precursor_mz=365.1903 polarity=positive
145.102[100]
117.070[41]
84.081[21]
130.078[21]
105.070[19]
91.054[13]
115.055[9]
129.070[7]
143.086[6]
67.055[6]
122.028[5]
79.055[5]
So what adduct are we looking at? [M+H]+. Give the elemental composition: C19H28N2O3S. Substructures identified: amide; sulfonamide; benzene ring; piperidine. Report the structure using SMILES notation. c1(CC(=O)NC2CCN(S(=O)(=O)CC)CC2)ccc2c(c1)CCCC2. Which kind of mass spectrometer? Bruker timsTOF Pro 2. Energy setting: 60 eV. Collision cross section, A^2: 190.5.
